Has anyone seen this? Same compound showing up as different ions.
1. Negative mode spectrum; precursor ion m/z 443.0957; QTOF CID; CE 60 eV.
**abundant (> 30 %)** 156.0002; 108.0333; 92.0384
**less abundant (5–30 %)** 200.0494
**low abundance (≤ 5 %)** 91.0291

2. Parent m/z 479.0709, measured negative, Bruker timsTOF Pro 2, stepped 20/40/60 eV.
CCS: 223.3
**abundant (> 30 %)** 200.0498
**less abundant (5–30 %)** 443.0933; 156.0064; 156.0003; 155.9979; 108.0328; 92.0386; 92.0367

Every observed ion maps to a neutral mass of 444.1030 from 443.0957 as [M-H]-; 444.1015 from 479.0709 as [M+Cl]-.
formula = C21H21ClN4O3S
fragments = from the [M+Cl]- precursor, 443.0933 C21H20ClN4O3S-, 200.0498 C7H10N3O2S-, 92.0386 C5H4N2-
smiles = CN(C)S(=O)(=O)c1ccc(NC(=O)NC(c2ccccc2)c2cccc(Cl)c2)nc1
